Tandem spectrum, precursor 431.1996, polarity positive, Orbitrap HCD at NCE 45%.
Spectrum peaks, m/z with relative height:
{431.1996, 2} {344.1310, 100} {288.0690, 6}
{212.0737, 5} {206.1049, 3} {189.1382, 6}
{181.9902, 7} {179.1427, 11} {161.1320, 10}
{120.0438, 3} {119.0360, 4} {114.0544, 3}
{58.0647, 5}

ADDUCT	[M+H]+
NEUTRAL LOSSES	C4H9NO (morpholine) to 344.1310
FORMULA	C23H30N2O4S
SMILES	Cc1cc(C(C)(C)C)cc(S(=O)(=O)Nc2ccc(C(=O)N3CCOCC3)cc2)c1C
